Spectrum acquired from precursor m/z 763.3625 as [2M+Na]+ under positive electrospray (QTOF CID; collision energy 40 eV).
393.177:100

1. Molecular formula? C19H25F3N2O2
